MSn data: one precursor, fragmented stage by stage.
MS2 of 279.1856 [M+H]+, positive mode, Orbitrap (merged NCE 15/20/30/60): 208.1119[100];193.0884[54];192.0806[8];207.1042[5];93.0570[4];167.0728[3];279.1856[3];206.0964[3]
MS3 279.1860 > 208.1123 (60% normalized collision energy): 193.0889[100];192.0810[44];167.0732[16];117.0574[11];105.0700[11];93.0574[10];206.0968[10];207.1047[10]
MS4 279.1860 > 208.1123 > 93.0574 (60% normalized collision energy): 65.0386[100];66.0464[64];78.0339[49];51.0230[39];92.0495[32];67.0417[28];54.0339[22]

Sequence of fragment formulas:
C19H23N2+ -(C4H9N)-> C15H14N+
{"formula": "C19H22N2", "smiles": "Cc1ccc(C(=CCN2CCCC2)c2ccccn2)cc1", "name": "triprolidine"}
